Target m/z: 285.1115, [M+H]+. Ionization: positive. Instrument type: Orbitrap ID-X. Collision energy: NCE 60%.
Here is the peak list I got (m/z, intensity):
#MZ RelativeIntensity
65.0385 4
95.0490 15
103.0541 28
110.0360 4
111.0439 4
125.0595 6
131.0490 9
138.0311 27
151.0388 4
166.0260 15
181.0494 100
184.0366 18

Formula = C17H16O4
Smiles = COc1cc(O)c(C(=O)C=Cc2ccccc2)c(OC)c1
Name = Flavokawain b
Reported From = Piper methysticum, Piper majusculum and 13 more
